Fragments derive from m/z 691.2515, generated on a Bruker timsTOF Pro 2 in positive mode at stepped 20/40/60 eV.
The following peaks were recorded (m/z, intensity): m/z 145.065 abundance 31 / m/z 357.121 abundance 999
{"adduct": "[2M+Na]+", "neutral_mass": "334.1317", "formula": "C20H18N2O3", "fragments": "357.121 C20H18N2NaO3+; 145.065 C10H9O+", "smiles": "C1(=O)CC(C(=O)NCc2oc3ccccc3c2C)c2ccccc2N1"}
